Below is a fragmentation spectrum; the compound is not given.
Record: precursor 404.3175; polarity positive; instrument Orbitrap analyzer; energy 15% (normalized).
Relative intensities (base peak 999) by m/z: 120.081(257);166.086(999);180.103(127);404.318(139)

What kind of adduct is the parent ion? [M+H]+. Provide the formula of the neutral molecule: C25H41NO3. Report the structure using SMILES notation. C(CCCCCCCCCCC(=O)NC(Cc1ccccc1)C(=O)O)CC(C)C. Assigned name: 2-(14-methylpentadecanoylamino)-3-phenylpropanoic acid.
